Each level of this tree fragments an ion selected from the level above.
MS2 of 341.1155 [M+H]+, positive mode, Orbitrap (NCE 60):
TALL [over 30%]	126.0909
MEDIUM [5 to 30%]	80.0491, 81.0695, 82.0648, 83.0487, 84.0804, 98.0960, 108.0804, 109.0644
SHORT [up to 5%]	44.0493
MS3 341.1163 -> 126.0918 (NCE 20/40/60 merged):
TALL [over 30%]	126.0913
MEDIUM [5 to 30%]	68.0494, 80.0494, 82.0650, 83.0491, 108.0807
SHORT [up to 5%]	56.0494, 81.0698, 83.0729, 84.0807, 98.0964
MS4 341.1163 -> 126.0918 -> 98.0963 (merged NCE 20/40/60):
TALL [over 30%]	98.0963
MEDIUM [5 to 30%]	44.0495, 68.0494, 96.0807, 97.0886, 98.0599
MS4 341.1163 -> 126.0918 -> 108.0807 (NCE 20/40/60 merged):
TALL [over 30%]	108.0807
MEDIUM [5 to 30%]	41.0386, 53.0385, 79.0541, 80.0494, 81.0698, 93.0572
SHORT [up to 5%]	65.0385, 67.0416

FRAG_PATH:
C15H21N2O5S+ -(C8H9NO4S)-> C7H12NO+ -(CO)-> C6H12N+
C15H21N2O5S+ -(C8H9NO4S)-> C7H12NO+ -(H2O)-> C7H10N+
{"formula": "C15H20N2O5S", "smiles": "CS(=O)(=O)c1ccc(NC(=O)N2CCCC(CC(=O)O)C2)cc1"}
